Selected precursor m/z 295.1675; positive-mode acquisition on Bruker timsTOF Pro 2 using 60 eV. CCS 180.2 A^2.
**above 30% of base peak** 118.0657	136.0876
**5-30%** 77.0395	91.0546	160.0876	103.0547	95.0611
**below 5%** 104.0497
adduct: [M+H]+
formula: C16H18N6
smiles: Cc1cc(NCc2nnc(-c3ccccc3)n2C)nc(C)n1
name: 2,6-dimethyl-N-[(4-methyl-5-phenyl-4H-1,2,4-triazol-3-yl)methyl]pyrimidin-4-amine
